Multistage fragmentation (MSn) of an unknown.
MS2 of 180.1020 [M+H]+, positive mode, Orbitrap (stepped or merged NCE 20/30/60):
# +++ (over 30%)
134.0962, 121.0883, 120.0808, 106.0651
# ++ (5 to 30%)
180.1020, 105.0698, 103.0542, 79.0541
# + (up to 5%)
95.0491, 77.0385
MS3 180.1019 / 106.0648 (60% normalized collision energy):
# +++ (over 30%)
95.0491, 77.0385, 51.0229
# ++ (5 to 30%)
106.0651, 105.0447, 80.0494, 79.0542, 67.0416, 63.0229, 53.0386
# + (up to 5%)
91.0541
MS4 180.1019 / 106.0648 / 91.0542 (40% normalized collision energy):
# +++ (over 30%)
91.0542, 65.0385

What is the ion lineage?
C10H14NO2+, minus C3H6O2 gives C7H8N+, minus HN gives C7H7+
- Which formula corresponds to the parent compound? C10H13NO2
- Structure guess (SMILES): Cc1cccc(C)c1NCC(=O)O
